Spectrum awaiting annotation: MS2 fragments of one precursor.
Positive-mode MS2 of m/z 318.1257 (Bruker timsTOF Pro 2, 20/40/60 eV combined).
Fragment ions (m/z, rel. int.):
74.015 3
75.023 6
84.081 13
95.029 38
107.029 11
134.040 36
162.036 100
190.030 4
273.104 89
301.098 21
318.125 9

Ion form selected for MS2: [M+H]+. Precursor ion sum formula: C16H17FN3O3+. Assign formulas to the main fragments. 273.104 C15H14FN2O2+; 162.036 C9H5FNO+; 95.029 C6H4F+. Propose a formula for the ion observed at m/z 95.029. C6H4F+. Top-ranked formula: C16H16FN3O3. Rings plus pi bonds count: 10. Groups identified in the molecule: amide, benzene ring, piperidine, aryl fluoride. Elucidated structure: NC(=O)C1CCN(C(=O)c2cc(-c3cccc(F)c3)no2)CC1.
